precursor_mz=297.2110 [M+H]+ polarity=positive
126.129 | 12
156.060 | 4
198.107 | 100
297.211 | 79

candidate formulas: C15H28N4S (+0.9 ppm), C12H29FN4OS (-3.0 ppm), C11H28N4O5 (-7.6 ppm), C17H26F2N2 (-9.1 ppm); 9 CHNOPSFCl formulas within 10 ppm
formula: C15H28N4S
fragments: 198.107 C9H16N3S+, 156.060 C6H10N3S+, 126.129 C8H16N+
smiles: CCc1nsc(N(CCN2CCCCCC2)C(C)C)n1
instrument: Bruker timsTOF Pro 2
collision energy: 20 eV
ccs: 170.4
